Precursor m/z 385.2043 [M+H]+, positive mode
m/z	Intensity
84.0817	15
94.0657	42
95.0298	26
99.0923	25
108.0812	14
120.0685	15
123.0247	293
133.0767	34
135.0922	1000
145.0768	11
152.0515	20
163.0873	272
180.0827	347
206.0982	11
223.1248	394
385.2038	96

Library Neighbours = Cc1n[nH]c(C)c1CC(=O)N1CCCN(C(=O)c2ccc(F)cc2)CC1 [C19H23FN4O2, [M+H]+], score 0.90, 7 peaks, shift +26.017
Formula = C21H25FN4O2
Precursor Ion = C21H26FN4O2+
Fragments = 223.1248 C12H16FN2O+; 180.0827 C10H11FNO+; 135.0922 C8H11N2+; 123.0247 C7H4FO+
Groups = amide, benzene ring, pyrazole, aryl fluoride
Smiles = Cn1ncc2c1CC(C(=O)N1CCCN(C(=O)c3cccc(F)c3)CC1)CC2
Instrument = Bruker timsTOF Pro 2
Collision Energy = 40 eV
Ccs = 184.5
